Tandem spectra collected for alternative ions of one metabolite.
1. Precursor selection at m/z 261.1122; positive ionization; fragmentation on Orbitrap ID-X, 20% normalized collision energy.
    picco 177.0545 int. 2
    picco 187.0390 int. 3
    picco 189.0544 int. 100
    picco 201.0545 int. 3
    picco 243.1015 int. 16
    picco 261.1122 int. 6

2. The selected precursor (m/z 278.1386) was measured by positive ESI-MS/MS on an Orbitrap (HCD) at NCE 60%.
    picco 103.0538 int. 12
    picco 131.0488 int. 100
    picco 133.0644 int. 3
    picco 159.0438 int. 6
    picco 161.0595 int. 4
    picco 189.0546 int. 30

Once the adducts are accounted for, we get 260.1049 from 261.1122 as [M+H]+, 260.1048 from 278.1386 as [M+NH4]+.
formula	C15H16O4
fragments	from the [M+NH4]+ precursor, 189.0546 C11H9O3+; 161.0595 C10H9O2+; 159.0438 C10H7O2+; 131.0488 C9H7O+; 103.0538 C8H7+
class	Coumarins and derivatives
np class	Shikimates and Phenylpropanoids; Coumarins; Simple coumarins
smiles	COc1ccc2ccc(=O)oc2c1CC(=O)C(C)C
name	Isomeranzin
